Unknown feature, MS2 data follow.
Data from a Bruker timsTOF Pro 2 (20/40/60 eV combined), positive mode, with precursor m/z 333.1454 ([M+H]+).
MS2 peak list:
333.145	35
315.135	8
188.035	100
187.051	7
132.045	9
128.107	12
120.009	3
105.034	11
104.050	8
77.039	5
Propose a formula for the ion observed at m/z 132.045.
C8H6NO+
Provide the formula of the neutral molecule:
C17H20N2O5
Which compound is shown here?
6-(furan-2-yl)-N-{[3-(2-hydroxyethyl)oxolan-3-yl]methyl}-2-oxo-1,2-dihydropyridine-3-carboxamide
Compound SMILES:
O=C(NCC1(CCO)CCOC1)c1ccc(-c2ccco2)[nH]c1=O
